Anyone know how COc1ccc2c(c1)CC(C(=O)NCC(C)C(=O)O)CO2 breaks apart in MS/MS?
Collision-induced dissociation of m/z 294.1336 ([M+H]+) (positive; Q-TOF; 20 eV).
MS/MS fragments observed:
294.1344 | 8 / 276.1235 | 100 / 248.1288 | 3 / 220.0973 | 23 / 191.0708 | 21 / 190.0868 | 3 / 163.0761 | 57 / 104.0708 | 5 / 86.0601 | 16
Collision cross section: 166.1
